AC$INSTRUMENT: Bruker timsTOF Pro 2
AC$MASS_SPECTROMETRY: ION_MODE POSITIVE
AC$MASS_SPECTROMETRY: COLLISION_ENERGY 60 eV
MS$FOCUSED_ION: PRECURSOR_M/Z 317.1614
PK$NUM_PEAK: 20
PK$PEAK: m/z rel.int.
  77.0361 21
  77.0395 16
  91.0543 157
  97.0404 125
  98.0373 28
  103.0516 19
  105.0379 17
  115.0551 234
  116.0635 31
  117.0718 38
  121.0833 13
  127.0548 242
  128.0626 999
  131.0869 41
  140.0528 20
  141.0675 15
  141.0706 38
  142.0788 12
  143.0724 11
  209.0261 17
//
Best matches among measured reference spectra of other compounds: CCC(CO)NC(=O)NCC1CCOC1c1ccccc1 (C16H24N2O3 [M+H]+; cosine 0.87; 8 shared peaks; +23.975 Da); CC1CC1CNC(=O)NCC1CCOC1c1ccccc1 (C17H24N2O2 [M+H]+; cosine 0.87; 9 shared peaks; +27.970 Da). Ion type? [M+H]+. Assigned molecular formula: C16H20N4O3. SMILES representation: Cc1nc(CNC(=O)NCC2CCOC2c2ccccc2)no1.
